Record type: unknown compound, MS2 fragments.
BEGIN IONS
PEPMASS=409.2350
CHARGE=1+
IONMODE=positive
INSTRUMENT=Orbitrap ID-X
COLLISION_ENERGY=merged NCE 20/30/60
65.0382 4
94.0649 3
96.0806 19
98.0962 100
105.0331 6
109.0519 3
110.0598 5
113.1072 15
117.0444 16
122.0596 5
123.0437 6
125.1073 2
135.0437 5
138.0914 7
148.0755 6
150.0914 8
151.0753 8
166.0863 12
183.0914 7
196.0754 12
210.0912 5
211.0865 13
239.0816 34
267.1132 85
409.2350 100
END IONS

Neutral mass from [M+H]+: 409.2350 - 1.0073 = 408.2277 Da.
Entry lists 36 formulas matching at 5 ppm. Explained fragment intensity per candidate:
C14H30ClFN10O +0.2 ppm, 80%
C13H30FN10O2P +0.6 ppm, 88%
C22H28N6O2 +0.9 ppm, 100%
C16H34Cl2N8 -1.5 ppm, 70%
C19H29FN6O3 -1.9 ppm, 83%
Fragment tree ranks C22H28N6O2 first (+0.9 ppm, RDBE 12).
Explaining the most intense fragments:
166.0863 C9H12NO2+, loss of C13H17N5
151.0753 C9H11O2+, loss of C13H18N6
150.0914 C9H12NO+, loss of C13H17N5O
148.0755 C9H10NO+, loss of C13H19N5O
138.0914 C8H12NO+, loss of C14H17N5O
113.1072 C6H13N2+, loss of C16H16N4O2
105.0331 C7H5O+, loss of C15H24N6O
98.0962 C6H12N+, loss of C16H17N5O2
96.0806 C6H10N+, loss of C16H19N5O2
Final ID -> CCOc1cc(CNCC2CCNCC2)ccc1Oc1nnnn1-c1ccccc1 | C22H28N6O2
